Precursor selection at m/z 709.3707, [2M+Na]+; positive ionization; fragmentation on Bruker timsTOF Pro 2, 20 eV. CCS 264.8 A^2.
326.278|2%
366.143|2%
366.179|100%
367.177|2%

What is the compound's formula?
C19H25N3O3
The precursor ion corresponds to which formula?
C38H50N6NaO6+
Fragment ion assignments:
366.179 C19H25N3NaO3+
